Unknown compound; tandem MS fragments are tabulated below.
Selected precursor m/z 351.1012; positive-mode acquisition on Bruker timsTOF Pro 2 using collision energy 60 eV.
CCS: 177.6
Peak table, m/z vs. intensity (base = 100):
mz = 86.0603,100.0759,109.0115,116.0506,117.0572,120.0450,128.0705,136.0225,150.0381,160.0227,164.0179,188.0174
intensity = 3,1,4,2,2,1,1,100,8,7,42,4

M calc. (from [M+H]+): 351.1012 - 1.0073 = 350.0939 Da
Of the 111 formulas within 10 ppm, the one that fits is C16H18N2O5S (+0.8 ppm, RDBE 9).
Fragment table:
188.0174 C10H6NOS+, loss of C6H13NO4
164.0179 C8H6NOS+, loss of C8H13NO4
160.0227 C9H6NS+, loss of C7H13NO5
150.0381 C8H8NS+, loss of C8H11NO5
136.0225 C7H6NS+, loss of C9H13NO5
109.0115 C6H5S+, loss of C10H14N2O5
Observed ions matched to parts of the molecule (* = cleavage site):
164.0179 *C1Sc2ccccc2NC1=O
109.0115 *Sc1ccccc1*
Output: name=2-{4-[2-(3-oxo-3,4-dihydro-2H-1,4-benzothiazin-2-yl)acetyl]morpholin-2-yl}acetic acid; formula=C16H18N2O5S; smiles=O=C(O)CC1CN(C(=O)CC2Sc3ccccc3NC2=O)CCO1
